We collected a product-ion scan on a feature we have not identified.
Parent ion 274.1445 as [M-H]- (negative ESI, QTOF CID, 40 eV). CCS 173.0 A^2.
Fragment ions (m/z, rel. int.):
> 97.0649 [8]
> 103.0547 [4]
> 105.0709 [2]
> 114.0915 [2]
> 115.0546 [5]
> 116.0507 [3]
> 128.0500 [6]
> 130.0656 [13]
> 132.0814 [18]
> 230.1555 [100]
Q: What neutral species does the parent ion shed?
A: CO2 (carbon dioxide) to 230.1555
Q: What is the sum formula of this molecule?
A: C16H21NO3
Q: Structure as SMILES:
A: CC(C)(C)CC(=O)N1CCCc2c(C(=O)O)cccc21
